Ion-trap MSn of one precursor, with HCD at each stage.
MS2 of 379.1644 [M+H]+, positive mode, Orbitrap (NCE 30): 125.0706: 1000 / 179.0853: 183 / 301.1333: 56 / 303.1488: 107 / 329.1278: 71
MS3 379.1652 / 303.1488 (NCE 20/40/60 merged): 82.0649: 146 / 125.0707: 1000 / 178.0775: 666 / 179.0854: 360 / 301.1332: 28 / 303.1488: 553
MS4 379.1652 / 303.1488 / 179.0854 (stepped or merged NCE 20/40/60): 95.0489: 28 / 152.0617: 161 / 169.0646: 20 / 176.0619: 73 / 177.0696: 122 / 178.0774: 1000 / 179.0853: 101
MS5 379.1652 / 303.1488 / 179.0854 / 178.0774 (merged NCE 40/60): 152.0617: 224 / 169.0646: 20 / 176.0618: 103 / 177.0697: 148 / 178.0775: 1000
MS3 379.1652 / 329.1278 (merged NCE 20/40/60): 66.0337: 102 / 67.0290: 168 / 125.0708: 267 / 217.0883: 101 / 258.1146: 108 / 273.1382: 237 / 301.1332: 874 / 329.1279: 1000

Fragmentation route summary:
C22H23N2O4+, minus C2H4O3 gives C20H19N2O+, minus C6H8N2O gives C14H11+, minus H gives C14H10+
C22H23N2O4+, minus CH6O2 gives C21H17N2O2+
1. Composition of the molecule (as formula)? C22H22N2O4
2. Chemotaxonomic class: Benzene and substituted derivatives / Diphenylmethanes
3. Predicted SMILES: OC(=O)C(Oc1nc(C)cc(C)n1)C(OC)(c1ccccc1)c1ccccc1
4. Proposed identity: Ambrisentan
